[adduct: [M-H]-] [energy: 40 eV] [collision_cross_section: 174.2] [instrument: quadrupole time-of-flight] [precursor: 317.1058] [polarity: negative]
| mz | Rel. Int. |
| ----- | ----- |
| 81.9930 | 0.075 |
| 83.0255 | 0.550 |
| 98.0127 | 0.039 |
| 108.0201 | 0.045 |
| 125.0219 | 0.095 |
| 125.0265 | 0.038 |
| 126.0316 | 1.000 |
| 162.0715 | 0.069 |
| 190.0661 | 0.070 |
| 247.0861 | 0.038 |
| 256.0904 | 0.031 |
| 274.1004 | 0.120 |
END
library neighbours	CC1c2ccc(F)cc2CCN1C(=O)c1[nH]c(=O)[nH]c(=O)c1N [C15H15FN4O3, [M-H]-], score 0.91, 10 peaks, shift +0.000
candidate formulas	C15H15FN4O3 (+0.8 ppm), C11H14N10S (+2.2 ppm), C12H22ClF3N2S (-4.3 ppm), C10H24ClFN4S2 (+5.0 ppm), C11H11FN10O (+9.3 ppm); 61 CHNOPSFCl formulas within 10 ppm
formula	C15H15FN4O3
groups	amide, benzene ring, pyrimidine, aryl fluoride
smiles	CC1c2cc(F)ccc2CCN1C(=O)c1[nH]c(=O)[nH]c(=O)c1N
